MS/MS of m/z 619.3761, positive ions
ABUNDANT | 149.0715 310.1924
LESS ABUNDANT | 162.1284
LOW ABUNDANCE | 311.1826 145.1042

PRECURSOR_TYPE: [2M+H]+. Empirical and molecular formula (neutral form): C19H23N3O. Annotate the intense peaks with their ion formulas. 310.1924 C19H24N3O+; 162.1284 C11H16N+; 149.0715 C8H9N2O+. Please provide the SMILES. Cc1ccc(CNC(=O)N2CCC(Cc3ccccc3)C2)cn1. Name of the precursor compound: 3-benzyl-N-[(6-methylpyridin-3-yl)methyl]pyrrolidine-1-carboxamide. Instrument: Bruker timsTOF Pro 2. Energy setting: 60 eV. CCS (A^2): 237.5.
